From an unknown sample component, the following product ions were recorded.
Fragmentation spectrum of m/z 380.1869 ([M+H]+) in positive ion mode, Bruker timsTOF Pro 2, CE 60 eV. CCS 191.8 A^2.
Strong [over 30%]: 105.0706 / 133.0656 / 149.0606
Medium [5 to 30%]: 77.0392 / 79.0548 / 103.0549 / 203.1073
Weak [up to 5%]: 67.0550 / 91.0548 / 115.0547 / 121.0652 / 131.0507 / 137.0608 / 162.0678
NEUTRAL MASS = 379.1784
PRECURSOR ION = C23H26NO4+
FRAGMENTS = 149.0606 C9H9O2+; 133.0656 C9H9O+; 105.0706 C8H9+; 103.0549 C8H7+; 79.0548 C6H7+
DIAGNOSTIC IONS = 91.0548 = benzyl/tropylium; 77.0392 = phenyl
FORMULA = C23H25NO4
RDBE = 12
GROUPS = amide; benzene ring
SMILES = O=C(NC1CCOc2ccccc21)C1(c2ccc3c(c2)OCCO3)CCCC1
NAME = 1-(2,3-dihydro-1,4-benzodioxin-6-yl)-N-(3,4-dihydro-2H-1-benzopyran-4-yl)cyclopentane-1-carboxamide
